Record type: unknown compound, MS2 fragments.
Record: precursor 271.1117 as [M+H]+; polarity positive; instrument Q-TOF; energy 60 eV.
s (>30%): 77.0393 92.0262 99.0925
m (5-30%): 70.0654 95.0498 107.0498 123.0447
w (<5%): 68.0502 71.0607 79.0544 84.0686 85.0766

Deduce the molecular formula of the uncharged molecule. C12H18N2O3S. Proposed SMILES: COc1ccc(S(=O)(=O)N2CCCNCC2)cc1.
